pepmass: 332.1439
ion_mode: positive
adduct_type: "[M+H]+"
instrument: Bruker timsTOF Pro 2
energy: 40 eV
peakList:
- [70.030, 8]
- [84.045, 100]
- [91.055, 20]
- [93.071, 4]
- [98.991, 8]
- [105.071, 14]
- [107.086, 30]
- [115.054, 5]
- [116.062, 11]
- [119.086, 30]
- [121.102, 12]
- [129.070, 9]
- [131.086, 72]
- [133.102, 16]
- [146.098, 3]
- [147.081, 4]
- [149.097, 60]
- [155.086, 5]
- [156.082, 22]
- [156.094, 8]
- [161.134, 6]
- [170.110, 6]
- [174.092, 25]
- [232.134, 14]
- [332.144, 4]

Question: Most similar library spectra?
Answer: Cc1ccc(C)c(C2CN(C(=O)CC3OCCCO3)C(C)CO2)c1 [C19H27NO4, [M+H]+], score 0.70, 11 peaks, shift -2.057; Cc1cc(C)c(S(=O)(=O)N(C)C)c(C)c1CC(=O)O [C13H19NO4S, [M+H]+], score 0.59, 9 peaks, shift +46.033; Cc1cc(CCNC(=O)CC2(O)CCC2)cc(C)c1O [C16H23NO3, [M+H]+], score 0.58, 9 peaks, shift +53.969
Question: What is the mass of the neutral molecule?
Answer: 331.1354
Question: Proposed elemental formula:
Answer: C17H21N3O2S
Question: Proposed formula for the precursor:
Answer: C17H22N3O2S+
Question: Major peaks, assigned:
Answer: 149.097 C10H13O+; 131.086 C10H11+; 84.045 C4H6NO+
Question: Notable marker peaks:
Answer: 91.055 = benzyl/tropylium
Question: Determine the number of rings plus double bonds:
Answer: 9
Question: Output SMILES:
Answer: Cc1ccc(C)c(C2CN(C(=O)c3snnc3C)C(C)CO2)c1
